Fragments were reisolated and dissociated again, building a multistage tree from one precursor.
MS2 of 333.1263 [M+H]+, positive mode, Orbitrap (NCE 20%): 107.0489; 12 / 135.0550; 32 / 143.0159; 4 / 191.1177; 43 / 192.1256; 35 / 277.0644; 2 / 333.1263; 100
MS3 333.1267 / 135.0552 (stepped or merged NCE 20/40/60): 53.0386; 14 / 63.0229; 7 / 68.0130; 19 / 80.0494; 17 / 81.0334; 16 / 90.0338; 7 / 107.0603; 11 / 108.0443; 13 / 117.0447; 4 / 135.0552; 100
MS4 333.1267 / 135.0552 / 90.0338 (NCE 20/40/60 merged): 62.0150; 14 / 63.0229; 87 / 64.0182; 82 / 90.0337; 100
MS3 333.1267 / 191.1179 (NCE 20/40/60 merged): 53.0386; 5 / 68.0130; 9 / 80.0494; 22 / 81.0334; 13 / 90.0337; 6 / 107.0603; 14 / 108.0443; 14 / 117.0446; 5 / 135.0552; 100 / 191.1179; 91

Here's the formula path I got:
C17H21N2O3S+, minus C10H14O2S gives C7H7N2O+, minus CH3NO gives C6H4N+
C17H21N2O3S+, minus C6H6O2S gives C11H15N2O+
What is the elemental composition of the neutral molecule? C17H20N2O3S
Predicted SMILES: CCCCOc1ccc(C=NNS(=O)(=O)c2ccccc2)cc1
